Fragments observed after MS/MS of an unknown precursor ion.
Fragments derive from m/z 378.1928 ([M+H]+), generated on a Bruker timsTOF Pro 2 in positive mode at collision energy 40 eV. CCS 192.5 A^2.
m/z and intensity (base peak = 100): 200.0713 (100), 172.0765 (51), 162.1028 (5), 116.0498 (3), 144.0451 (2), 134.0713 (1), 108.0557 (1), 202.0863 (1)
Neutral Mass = 377.1852
Precursor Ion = C21H24N5O2+
Fragments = 200.0713 C12H10NO2+, 172.0765 C11H10NO+, 162.1028 C9H12N3+
Formula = C21H23N5O2
Rdbe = 13
Groups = amide; methoxy; aniline nitrogen; benzene ring; pyridine; piperidine; pyrimidine
Smiles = N1(c2ncccn2)CCCC(NC(=O)c2cc3ccc(OC)cc3nc2C)C1
